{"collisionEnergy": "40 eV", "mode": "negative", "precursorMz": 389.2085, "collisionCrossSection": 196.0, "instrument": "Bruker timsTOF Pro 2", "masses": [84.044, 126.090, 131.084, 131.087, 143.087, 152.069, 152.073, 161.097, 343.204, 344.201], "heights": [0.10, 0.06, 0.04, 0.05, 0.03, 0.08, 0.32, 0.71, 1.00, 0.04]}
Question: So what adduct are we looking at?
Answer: [M+HCOO]-
Question: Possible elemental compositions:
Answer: C20H28N2O3 (+0.9 ppm), C17H29FN2O4 (-2.4 ppm), C20H31ClF2 (+6.0 ppm); 26 CHNOPSFCl formulas within 10 ppm
Question: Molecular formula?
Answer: C20H28N2O3
Question: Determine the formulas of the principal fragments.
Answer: 343.204 C20H27N2O3-; 161.097 C11H13O-; 152.073 C8H10NO2-
Question: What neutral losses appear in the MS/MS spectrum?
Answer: CH2O2 (formic acid from the adduct) to 343.204
Question: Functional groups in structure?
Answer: amide; benzene ring
Question: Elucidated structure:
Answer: O=C(CCCNC(=O)C1CC1)NCC1(c2ccccc2)CCOCC1
